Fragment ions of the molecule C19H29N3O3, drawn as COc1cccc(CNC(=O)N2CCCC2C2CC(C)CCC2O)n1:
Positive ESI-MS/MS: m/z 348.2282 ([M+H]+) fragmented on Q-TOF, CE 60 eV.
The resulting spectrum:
# m/e	RA	annotation
77.0394	17	C6H5+
79.0550	12	C6H7+
92.0502	8	C6H6N+
93.0703	6	C7H9+
94.0657	14	C6H8N+
107.0371	12	C6H5NO+
122.0606	100	C7H8NO+
166.1596	14	C11H20N+
Collision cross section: 183.9
